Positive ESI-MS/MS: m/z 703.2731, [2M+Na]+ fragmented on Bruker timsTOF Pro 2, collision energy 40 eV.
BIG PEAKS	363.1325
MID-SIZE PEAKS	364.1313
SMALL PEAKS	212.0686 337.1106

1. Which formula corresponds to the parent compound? C19H20N2O4
2. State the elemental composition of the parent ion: C38H40N4NaO8+
3. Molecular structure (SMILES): NC(=O)c1cccc(COC(=O)c2cc3c([nH]c2=O)CCCCC3)c1
